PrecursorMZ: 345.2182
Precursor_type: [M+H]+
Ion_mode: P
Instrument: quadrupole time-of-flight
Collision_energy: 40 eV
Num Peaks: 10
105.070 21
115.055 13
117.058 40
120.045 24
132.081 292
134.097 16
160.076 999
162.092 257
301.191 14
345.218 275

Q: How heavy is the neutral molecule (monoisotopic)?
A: 344.2100
Q: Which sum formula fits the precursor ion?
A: C20H29N2O3+
Q: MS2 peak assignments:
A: 162.092 C10H12NO+, 160.076 C10H10NO+, 132.081 C9H10N+, 117.058 C8H7N+
Q: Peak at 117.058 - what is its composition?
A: C8H7N+
Q: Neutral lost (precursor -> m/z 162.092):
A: C10H17NO2
Q: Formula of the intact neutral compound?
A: C20H28N2O3
Q: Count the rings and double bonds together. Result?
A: 8
Q: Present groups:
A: amide; pyridine; morpholine
Q: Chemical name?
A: 4-(6-cyclopropyl-2-methylpyridine-3-carbonyl)-2,8-dimethyl-1,9-dioxa-4-azaspiro[5.5]undecane
Q: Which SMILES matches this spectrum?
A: Cc1nc(C2CC2)ccc1C(=O)N1CC(C)OC2(CCOC(C)C2)C1
